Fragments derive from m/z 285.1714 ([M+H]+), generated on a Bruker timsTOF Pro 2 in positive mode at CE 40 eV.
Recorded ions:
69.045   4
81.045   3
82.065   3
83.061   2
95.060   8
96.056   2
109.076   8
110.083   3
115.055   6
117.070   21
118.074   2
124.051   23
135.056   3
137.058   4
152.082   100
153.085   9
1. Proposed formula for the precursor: C16H21N4O+
2. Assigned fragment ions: 152.082 C7H10N3O+; 124.051 C5H6N3O+; 117.070 C9H9+
3. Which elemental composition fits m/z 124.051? C5H6N3O+
4. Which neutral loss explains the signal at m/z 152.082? C9H11N
5. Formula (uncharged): C16H20N4O
6. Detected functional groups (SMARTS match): urea, benzene ring, pyrazole
7. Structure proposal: CCc1nn(C)cc1NC(=O)NC1Cc2ccccc2C1
